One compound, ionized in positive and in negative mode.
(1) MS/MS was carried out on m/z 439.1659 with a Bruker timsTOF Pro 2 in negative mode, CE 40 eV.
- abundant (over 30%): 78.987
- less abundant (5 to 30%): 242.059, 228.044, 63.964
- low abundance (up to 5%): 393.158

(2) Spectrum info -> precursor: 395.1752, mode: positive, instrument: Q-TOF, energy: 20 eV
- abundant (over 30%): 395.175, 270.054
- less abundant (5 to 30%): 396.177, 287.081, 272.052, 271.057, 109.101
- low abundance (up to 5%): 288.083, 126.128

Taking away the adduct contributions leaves 394.1677 from 439.1659 as [M+HCOO]-; 394.1679 from 395.1752 as [M+H]+.
Empirical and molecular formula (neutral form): C18H26N4O4S. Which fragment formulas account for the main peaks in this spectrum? from the [M+H]+ precursor, 287.081 C10H15N4O4S+, 270.054 C10H12N3O4S+, 126.128 C8H16N+, 109.101 C8H13+. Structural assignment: CS(=O)(=O)N1CCc2c(ncn(CC(=O)NCCC3=CCCCC3)c2=O)C1.
